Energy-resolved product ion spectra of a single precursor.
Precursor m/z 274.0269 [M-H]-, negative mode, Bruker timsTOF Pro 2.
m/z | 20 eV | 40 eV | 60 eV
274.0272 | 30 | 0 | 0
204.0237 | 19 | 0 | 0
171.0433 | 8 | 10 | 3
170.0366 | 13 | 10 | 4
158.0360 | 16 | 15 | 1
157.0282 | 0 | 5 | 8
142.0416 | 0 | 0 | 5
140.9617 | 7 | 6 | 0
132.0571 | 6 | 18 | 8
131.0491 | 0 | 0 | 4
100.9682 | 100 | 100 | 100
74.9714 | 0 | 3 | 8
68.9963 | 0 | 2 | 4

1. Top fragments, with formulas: 204.0237 C9H6N3OS-; 158.0360 C8H4N3O-; 132.0571 C7H6N3-; 100.9682 CF3S-
2. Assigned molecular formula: C10H8F3N3OS
3. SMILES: O=C(CSC(F)(F)F)Nc1cccc2cn[nH]c12
